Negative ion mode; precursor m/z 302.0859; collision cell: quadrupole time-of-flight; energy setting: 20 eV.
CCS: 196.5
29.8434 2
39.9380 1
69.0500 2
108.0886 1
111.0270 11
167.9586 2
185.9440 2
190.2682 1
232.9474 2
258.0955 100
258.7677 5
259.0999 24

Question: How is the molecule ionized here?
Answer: [M-H]-
Question: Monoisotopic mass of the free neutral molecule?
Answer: 303.0929
Question: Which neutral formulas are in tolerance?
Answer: C16H17NO3S (+0.9 ppm), C8H21N3O5S2 (+3.0 ppm), C17H10FN5 (+3.8 ppm), C8H16ClF2N5O3 (+7.3 ppm); 46 CHNOPSFCl formulas within 10 ppm
Question: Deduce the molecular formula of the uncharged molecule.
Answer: C16H17NO3S
Question: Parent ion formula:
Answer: C16H16NO3S-
Question: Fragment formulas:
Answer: 258.0955 C15H16NOS-, 111.0270 C6H7S-
Question: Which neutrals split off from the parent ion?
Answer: CO2 (carbon dioxide) to 258.0955
Question: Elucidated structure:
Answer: C(=O)(O)C(C)c1cccc(NC(=O)c2cc(C)c(C)s2)c1
Question: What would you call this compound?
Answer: 2-[3-(4,5-dimethylthiophene-2-amido)phenyl]propanoic acid
